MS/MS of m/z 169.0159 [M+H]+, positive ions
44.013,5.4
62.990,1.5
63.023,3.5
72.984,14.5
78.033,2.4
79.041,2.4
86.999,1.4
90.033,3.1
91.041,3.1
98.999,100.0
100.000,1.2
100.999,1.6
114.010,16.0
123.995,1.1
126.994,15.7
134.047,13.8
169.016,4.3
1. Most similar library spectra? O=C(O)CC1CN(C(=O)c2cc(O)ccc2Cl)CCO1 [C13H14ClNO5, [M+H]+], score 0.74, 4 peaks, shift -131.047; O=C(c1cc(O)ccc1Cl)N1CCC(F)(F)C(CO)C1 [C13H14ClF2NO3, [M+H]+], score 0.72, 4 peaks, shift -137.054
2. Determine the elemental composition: C7H5ClN2O
3. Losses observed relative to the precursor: Cl (a chlorine radical) to 134.047
4. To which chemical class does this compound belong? Benzoxazoles
5. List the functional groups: benzene ring; aryl chloride
6. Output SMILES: Nc1nc2cc(Cl)ccc2o1
7. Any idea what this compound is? Zoxazolamine
8. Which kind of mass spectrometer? Orbitrap ID-X
9. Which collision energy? NCE 60%
